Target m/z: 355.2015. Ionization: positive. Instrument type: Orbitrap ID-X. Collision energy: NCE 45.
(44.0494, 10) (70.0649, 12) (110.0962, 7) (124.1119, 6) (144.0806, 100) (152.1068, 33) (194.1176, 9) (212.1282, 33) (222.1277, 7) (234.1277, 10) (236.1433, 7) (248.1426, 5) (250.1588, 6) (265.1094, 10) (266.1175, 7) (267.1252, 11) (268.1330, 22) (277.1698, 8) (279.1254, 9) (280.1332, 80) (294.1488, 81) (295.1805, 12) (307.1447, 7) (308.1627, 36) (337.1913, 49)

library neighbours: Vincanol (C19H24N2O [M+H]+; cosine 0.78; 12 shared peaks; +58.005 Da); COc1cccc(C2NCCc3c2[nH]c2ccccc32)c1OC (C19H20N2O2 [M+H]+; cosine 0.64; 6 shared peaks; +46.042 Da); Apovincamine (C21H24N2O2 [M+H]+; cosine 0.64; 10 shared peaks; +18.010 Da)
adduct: [M+H]+
neutral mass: 354.1943
formula: C21H26N2O3
fragments: 337.1913 C21H25N2O2+, 295.1805 C19H23N2O+, 294.1488 C19H20NO2+, 280.1332 C18H18NO2+, 268.1330 C17H18NO2+, 212.1282 C11H18NO3+, 144.0806 C10H10N+, 70.0649 C4H8N+
neutral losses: H2O (water) to 337.1913
name: vincamine
smiles: CCC12CCCN3CCc4c(n(c5ccccc45)C(O)(C(=O)OC)C1)C32
